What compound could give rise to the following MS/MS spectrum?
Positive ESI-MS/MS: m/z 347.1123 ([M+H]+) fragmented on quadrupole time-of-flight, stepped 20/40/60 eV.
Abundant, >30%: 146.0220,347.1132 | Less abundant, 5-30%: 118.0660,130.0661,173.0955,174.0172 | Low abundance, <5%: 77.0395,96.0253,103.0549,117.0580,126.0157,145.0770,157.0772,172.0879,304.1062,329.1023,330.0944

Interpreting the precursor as [M+H]+ gives M = 347.1123 - 1.0073, i.e. 346.1050 Da.
We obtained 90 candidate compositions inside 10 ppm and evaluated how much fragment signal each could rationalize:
C12H11FN10O2 -0.1 ppm, 99%
C14H14F4N4O2 -0.8 ppm, 99%
C12H19FN6OS2 +1.3 ppm, 99%
C17H13F3N4O +2.5 ppm, 99%
C11H18N6O5S -2.6 ppm, 99%
C17H13F3N4O or C12H11FN10O2? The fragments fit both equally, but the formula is C17H13F3N4O (+2.5 ppm, RDBE 12).
How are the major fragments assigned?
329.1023 C17H12F3N4+, loss of water (H2O)
174.0172 C7H3F3NO+, loss of C10H11N3
146.0220 C6H3F3N+, loss of C11H11N3O
Annotated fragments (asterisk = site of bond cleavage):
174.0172 *C(=O)c1ccc(C(F)(F)F)nc1
146.0220 *c1ccc(C(F)(F)F)nc1
Candidate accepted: Cc1c(NC(=O)c2ccc(C(F)(F)F)nc2)cnn1-c1ccccc1, C17H13F3N4O.
